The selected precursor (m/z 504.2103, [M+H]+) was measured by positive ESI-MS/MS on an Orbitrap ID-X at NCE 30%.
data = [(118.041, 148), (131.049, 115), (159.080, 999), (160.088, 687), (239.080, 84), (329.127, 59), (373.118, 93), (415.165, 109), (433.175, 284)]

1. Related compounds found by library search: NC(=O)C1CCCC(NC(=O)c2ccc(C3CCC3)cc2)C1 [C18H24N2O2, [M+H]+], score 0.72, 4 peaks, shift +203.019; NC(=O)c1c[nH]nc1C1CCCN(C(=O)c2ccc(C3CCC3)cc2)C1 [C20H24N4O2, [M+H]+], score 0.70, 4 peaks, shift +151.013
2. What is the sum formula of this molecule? C26H28F3N3O4
3. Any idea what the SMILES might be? CCCC(Oc1cc(C)c(-n2cc(C(F)(F)F)cn2)c(C)c1)c1ccc(C(=O)NCCC(=O)O)cc1
4. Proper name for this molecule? glucagon receptor antagonists-4
